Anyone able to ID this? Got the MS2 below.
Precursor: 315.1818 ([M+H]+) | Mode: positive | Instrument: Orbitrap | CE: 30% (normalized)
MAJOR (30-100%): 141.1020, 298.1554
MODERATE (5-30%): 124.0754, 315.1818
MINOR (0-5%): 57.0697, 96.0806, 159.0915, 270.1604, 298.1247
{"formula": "C17H22N4O2", "smiles": "NC(=O)C1CCN(CC(=O)N2N=CCC2c2ccccc2)CC1"}
